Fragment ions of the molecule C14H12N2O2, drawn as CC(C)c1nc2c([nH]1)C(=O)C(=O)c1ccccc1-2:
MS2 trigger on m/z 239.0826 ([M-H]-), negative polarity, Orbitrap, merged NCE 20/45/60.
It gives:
#mass|Abund|Ion
239.082|100|C14H11N2O2-
224.058|14|C13H8N2O2-
223.051|54|C13H7N2O2-
210.043|3|C12H6N2O2-
195.056|3|C12H7N2O-
